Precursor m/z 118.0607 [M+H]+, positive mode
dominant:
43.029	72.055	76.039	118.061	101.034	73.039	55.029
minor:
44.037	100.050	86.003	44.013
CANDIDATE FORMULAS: C3H7N3O2 (-3.4 ppm)
FORMULA: C3H7N3O2
PRECURSOR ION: C3H8N3O2+
FRAGMENTS: 101.034 C3H5N2O2+; 72.055 C2H6N3+; 43.029 CH3N2+
SMILES: NC(N)=NCC(=O)O
NAME: glycocyamine
REPORTED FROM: Homo sapiens
INSTRUMENT: Orbitrap ID-X, MSn scans merged into one pseudo-MS2
COLLISION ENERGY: NCE 20/30/40/60 merged
